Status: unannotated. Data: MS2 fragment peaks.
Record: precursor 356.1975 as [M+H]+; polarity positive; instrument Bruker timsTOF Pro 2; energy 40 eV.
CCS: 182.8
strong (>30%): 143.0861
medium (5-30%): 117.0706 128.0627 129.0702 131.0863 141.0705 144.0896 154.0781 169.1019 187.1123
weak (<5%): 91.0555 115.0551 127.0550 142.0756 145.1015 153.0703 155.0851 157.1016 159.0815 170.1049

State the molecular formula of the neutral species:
C20H25N3O3
Resolved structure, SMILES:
c1(CC)onc(C)c1NC(=O)NC1c2ccccc2CC12CCOCC2
